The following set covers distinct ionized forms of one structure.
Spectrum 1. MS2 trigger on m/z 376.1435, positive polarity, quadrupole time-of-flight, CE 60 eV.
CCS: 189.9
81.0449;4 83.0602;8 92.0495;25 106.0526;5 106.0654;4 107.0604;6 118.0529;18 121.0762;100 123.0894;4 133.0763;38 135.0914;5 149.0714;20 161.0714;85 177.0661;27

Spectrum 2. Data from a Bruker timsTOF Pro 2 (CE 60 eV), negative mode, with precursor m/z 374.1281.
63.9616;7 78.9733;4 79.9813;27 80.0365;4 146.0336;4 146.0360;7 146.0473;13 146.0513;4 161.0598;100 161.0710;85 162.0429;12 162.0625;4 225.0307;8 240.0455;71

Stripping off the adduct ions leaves 375.1362 from 376.1435 as [M+H]+; 375.1354 from 374.1281 as [M-H]-.
- Formula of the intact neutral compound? C17H21N5O3S
- Can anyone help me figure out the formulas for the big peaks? from the [M-H]- precursor, 161.0710 C9H9N2O-, 79.9813 H2NO2S-, 78.9733 HNO2S-, 63.9616 O2S-
- Enter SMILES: n1ccn2c1CC(CNS(=O)(=O)c1ccc3c(c1)n(C)c(=O)n3C)CC2
